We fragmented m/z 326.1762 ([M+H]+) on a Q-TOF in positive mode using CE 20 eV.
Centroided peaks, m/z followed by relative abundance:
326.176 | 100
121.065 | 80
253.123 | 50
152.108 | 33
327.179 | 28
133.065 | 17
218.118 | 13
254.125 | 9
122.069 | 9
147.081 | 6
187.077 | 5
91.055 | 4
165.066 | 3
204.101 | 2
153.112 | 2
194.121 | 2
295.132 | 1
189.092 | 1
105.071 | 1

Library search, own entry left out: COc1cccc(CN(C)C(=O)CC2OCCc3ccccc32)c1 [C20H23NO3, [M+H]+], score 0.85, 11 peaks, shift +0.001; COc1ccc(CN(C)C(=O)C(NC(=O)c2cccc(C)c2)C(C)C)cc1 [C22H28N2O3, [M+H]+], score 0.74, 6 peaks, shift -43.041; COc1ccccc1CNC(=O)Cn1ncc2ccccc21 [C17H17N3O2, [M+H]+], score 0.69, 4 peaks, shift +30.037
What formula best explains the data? C20H23NO3
Top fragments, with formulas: 152.108 C9H14NO+; 133.065 C9H9O+; 121.065 C8H9O+
How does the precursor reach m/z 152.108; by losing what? C11H10O2
Q: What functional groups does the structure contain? amide; methoxy; benzene ring
Can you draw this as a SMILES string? COc1cccc(CN(C)C(=O)CC2CCOc3ccccc32)c1
Any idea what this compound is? 2-(3,4-dihydro-2H-1-benzopyran-4-yl)-N-[(3-methoxyphenyl)methyl]-N-methylacetamide
